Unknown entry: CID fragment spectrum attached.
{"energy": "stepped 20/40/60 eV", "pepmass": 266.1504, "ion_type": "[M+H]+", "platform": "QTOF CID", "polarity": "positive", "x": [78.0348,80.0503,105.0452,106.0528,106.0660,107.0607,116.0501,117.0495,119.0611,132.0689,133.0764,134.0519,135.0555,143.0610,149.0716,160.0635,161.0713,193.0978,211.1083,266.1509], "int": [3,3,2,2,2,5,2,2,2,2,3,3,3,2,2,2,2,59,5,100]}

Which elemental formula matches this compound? C13H19N3O3. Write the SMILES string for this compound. COC1CN(c2ccnc(C(=O)N(C)C)c2)CC1O.
